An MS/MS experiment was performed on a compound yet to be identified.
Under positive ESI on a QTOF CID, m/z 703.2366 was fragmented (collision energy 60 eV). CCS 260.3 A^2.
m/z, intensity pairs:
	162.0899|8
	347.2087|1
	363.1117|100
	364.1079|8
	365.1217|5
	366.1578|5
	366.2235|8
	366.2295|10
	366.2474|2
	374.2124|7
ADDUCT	[2M+Na]+
FORMULA	C19H17FN2O3
GROUPS	amide; alcohol; nitrile; benzene ring; pyrrolidine; aryl fluoride
SMILES	O=C(COc1ccccc1C#N)N1CC(O)CC1c1cccc(F)c1
